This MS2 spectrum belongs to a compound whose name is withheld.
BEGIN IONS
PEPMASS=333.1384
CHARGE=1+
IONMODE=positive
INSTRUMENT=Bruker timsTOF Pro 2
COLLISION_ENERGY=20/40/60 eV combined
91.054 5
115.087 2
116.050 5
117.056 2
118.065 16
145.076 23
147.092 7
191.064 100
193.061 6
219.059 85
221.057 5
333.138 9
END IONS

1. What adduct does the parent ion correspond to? [M+H]+
2. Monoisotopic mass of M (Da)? 332.1307
3. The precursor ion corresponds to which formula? C16H21N4O2S+
4. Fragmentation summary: 219.059 C11H11N2OS+, 191.064 C10H11N2S+, 145.076 C9H9N2+
5. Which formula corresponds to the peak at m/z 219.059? C11H11N2OS+
6. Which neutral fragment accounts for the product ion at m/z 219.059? C5H10N2O
7. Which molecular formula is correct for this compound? C16H20N4O2S
8. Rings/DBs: 9
9. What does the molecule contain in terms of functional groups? amide; lactam; nitrile; thioether; pyridine
10. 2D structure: c1(C)c(C)nc(SCC(=O)NC2CCN(C)C2=O)c(C#N)c1C
